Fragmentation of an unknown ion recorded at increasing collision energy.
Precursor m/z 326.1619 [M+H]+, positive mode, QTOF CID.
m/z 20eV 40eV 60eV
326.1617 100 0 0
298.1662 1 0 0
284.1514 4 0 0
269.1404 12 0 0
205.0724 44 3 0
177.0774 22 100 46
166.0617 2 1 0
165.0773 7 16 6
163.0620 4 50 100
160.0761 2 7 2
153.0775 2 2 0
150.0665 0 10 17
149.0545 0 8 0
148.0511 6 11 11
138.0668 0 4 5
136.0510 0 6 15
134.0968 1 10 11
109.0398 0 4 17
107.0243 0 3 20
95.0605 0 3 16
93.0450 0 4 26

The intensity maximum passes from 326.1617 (C17H20N5O2+) at low energy to 163.0620 (C7H7N4O+) at high energy.
1. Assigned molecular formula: C17H19N5O2
2. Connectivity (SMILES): Cc1cccc(NC(=O)CN(C)c2ncnc3onc(C)c23)c1C
